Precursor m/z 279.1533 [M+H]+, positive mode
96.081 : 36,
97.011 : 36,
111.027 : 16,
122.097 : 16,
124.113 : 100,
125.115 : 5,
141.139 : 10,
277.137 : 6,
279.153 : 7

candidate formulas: C15H22N2OS (+2.7 ppm), C20H19F (-3.8 ppm), C7H18F4N6O (-6.5 ppm), C8H19FN8S (+8.2 ppm), C16H23O2P (+8.8 ppm); 18 CHNOPSFCl formulas within 10 ppm
formula: C15H22N2OS
precursor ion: C15H23N2OS+
fragments: 124.113 C8H14N+; 97.011 C5H5S+; 96.081 C6H10N+
smiles: O=C(CCc1ccsc1)NC1CCN2CCCCC12
instrument: Bruker timsTOF Pro 2
collision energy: 40 eV
ccs: 162.0
